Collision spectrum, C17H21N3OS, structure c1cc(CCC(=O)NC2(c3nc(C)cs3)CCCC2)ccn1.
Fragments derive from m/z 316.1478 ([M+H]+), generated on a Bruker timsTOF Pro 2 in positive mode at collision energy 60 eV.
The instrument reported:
>30%: 100.0224 106.0661 112.0226 138.0378 164.0538 166.0693
5-30%: 73.0119 132.0818 137.0303 150.0380 151.0452
<5%: 77.0397
Ion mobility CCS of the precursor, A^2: 169.9
